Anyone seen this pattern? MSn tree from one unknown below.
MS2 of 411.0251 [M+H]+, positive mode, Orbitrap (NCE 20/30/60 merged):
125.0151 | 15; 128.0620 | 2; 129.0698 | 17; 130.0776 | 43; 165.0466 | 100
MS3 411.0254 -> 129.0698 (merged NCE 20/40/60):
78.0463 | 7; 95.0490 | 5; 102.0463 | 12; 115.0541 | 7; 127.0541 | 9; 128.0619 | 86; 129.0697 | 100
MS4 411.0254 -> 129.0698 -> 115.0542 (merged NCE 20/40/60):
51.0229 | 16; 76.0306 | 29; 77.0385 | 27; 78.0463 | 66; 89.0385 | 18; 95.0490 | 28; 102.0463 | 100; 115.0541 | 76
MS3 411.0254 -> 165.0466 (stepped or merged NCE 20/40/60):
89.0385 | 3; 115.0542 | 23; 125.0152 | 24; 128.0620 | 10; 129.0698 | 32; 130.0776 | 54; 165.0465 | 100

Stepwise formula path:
C19H18Cl3N2S+ -(C9H9Cl3N2S)-> C10H9+ -(CH2)-> C9H7+
C19H18Cl3N2S+ -(C9H8Cl2N2S)-> C10H10Cl+
FORMULA: C19H17Cl3N2S
CLASS: Benzene and substituted derivatives / Phenylbutylamines
SMILES: Clc1ccc(CCC(Cn2ccnc2)Sc2c(Cl)cccc2Cl)cc1
NAME: Butoconazole
